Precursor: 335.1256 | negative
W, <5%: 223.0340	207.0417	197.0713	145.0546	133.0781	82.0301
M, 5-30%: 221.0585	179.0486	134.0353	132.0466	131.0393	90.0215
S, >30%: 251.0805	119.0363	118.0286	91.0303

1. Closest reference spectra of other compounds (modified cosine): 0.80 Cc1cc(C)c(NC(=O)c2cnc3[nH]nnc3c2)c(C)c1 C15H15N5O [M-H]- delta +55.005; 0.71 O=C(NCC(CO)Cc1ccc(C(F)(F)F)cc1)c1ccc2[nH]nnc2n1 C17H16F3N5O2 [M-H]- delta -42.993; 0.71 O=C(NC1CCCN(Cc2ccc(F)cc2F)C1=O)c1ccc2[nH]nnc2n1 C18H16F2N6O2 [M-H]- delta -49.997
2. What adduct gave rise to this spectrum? [M-H]-
3. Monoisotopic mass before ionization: 336.1335
4. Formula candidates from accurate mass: C14H20ClF3N4 (+0.1 ppm), C17H16N6O2 (-1.8 ppm), C10H21FN8S2 (+4.2 ppm); 64 CHNOPSFCl formulas within 10 ppm
5. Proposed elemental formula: C17H16N6O2
6. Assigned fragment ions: 132.0466 C8H6NO-; 131.0393 C6H3N4-; 119.0363 C5H3N4-
7. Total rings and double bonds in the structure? 13
8. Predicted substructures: amide, benzene ring, pyridine
9. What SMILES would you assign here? Cc1ccc(C(=O)NC2CC2)cc1NC(=O)c1cnc2[nH]nnc2c1
10. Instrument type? Bruker timsTOF Pro 2
11. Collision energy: 60 eV
12. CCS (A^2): 185.9
